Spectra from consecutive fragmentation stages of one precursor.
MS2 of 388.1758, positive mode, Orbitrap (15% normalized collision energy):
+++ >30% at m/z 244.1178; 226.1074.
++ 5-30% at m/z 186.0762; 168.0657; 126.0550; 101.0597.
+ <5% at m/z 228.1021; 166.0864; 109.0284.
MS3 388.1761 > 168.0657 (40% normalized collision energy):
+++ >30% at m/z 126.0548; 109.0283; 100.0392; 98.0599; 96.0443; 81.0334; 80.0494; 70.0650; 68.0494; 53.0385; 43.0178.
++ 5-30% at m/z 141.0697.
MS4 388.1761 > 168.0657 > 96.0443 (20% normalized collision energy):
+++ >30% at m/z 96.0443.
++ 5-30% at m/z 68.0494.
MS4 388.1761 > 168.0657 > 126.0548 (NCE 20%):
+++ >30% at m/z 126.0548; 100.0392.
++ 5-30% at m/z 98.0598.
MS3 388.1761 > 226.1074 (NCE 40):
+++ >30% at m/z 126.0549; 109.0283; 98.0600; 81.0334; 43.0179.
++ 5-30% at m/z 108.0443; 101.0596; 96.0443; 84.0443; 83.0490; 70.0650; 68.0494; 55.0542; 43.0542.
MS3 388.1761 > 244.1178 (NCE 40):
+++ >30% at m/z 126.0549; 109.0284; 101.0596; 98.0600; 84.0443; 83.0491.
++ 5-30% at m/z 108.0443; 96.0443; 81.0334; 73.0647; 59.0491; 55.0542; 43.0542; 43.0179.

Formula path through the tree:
C21H26NO6+ -(C13H16O3)-> C8H10NO3+ -(C3H4O2)-> C5H6NO+
C21H26NO6+ -(C13H16O3)-> C8H10NO3+ -(C2H2O)-> C6H8NO2+
C21H26NO6+ -(C10H10O2)-> C11H16NO4+
C21H26NO6+ -(C10H8O)-> C11H18NO5+
Ion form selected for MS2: [M+H]+. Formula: C21H25NO6. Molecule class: Organoheterocyclic compounds / Pyranodioxins. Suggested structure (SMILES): CC(=O)NC1C(Oc2cccc3ccccc23)OC2COC(C)(C)OC2C1O.
